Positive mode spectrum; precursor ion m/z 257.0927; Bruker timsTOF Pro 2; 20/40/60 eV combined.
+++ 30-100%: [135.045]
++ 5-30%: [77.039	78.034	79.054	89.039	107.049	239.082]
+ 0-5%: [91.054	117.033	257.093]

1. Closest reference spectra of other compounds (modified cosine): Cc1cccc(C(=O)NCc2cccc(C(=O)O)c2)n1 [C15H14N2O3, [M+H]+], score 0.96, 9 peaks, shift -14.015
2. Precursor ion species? [M+H]+
3. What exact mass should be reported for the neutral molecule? 256.0848
4. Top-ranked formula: C14H12N2O3
5. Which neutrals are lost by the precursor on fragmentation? H2O (water) to 239.082
6. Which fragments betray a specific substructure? 91.054 = benzyl/tropylium; 77.039 = phenyl
7. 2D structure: O=C(O)c1cccc(CNC(=O)c2ccccn2)c1
8. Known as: 3-{[(pyridin-2-yl)formamido]methyl}benzoic acid
